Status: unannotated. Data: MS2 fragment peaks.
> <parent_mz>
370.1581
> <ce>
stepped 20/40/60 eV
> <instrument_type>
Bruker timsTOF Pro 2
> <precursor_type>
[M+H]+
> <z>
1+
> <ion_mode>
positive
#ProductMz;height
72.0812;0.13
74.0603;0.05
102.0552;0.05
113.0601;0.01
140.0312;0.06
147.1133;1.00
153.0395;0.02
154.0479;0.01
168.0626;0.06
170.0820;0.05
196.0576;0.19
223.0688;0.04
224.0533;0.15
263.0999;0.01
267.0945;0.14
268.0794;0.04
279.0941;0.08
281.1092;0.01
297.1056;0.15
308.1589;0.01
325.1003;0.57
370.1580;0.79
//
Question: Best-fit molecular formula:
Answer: C17H21F2N3O4
Question: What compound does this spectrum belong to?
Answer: 2-{1-[1-(3,4-difluorophenyl)-2-oxopyrrolidin-3-yl]-N-[2-(dimethylamino)ethyl]formamido}acetic acid
Question: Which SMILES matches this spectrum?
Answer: CN(C)CCN(CC(=O)O)C(=O)C1CCN(c2ccc(F)c(F)c2)C1=O
